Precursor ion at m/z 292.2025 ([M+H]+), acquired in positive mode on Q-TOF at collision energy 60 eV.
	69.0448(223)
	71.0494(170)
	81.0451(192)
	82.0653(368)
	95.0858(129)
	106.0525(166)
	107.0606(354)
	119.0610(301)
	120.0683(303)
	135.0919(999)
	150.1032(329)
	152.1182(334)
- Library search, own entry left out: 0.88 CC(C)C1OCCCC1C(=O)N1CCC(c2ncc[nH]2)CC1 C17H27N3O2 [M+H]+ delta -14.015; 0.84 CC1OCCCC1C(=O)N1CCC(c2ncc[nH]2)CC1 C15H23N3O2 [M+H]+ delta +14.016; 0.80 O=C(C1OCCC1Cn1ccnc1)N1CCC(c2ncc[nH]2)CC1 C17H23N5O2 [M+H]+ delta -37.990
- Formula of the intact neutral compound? C16H25N3O2
- Determine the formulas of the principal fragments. 152.1182 C8H14N3+; 150.1032 C8H12N3+; 135.0919 C8H11N2+; 107.0606 C6H7N2+; 82.0653 C5H8N+
- State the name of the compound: 1-(2-ethyloxane-3-carbonyl)-4-(1H-imidazol-2-yl)piperidine
- Enter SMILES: CCC1OCCCC1C(=O)N1CCC(c2ncc[nH]2)CC1
